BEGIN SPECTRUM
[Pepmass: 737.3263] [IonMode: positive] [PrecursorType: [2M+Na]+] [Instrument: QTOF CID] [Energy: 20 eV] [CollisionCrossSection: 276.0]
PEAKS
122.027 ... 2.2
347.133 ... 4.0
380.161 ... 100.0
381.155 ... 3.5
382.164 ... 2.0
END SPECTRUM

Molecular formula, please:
C19H23N3O4
